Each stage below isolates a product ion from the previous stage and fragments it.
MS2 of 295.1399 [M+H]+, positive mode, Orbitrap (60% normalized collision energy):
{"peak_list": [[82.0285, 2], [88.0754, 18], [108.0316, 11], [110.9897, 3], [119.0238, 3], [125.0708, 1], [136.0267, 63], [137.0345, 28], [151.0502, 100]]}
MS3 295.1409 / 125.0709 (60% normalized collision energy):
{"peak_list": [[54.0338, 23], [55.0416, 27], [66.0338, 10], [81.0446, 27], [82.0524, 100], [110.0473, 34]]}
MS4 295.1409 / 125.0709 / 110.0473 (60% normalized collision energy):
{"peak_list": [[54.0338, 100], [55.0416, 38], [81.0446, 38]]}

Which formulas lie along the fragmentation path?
C13H19N4O4+, minus C7H10N2O3 gives C6H9N2O+, minus CH3 gives C5H6N2O+
So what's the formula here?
C13H18N4O4
Compound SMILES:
COc1ccc(NC(=O)NCC(=O)N2CCOCC2)cn1
